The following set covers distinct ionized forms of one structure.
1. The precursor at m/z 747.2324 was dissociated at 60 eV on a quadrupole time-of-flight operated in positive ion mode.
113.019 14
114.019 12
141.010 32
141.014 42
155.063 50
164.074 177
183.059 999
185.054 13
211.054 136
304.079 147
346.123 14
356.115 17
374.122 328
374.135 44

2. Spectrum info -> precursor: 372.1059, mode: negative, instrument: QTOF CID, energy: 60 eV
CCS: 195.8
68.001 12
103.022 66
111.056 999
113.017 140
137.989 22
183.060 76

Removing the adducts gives 373.1126 from 747.2324 as [2M+H]+, 373.1132 from 372.1059 as [M-H]-.
Q: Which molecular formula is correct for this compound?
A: C15H23N3O4S2
Q: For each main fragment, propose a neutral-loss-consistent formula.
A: from the [2M+H]+ precursor, 183.059 C8H11N2OS+, 164.074 C6H14NO2S+, 155.063 C7H11N2S+, 141.010 C5H5N2OS+
Q: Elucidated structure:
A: CCN(C(=O)Cc1csc(NC(=O)C(C)C)n1)C1CCS(=O)(=O)C1
